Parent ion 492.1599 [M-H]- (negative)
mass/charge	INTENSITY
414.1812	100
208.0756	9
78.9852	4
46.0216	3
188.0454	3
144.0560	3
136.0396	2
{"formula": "C26H27N3O5S", "fragments": "414.1812 C25H24N3O3-", "smiles": "CS(=O)(=O)N(Cc1ccccc1)c1ccccc1C(=O)Nc1ccccc1C(=O)N1CCOCC1", "instrument": "Orbitrap ID-X", "collision_energy": "NCE 30"}
